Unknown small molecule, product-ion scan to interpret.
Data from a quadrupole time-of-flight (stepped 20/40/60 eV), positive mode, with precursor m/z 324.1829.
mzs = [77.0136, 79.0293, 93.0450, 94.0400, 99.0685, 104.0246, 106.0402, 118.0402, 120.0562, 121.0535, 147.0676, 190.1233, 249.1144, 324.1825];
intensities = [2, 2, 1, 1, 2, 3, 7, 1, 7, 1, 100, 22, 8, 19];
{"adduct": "[M+H]+", "formula": "C18H21N5O", "smiles": "c1nc(C#N)cnc1N(C)CC1OCCN(C)C1c1ccccc1"}
